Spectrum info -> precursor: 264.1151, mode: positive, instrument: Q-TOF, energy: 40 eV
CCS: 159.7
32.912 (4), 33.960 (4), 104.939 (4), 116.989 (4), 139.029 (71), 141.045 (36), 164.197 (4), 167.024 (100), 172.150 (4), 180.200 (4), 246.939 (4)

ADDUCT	[M+H-NH3]+
CANDIDATE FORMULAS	C15H21ClN2O (+0.5 ppm), C13H17FN4O2 (+2.9 ppm), C13H26ClO2P (-5.4 ppm), C16H16N4O (+7.0 ppm), C8H20N6O3S (+9.3 ppm); 18 CHNOPSFCl formulas within 10 ppm
FORMULA	C15H21ClN2O
FRAGMENTS	167.024 C9H8ClO+; 141.045 C8H10Cl+; 139.029 C8H8Cl+
SMILES	Cc1cc(Cl)c(C(=O)NC2CCC(CN)C2)cc1C
NAME	N-[3-(aminomethyl)cyclopentyl]-2-chloro-4,5-dimethylbenzamide
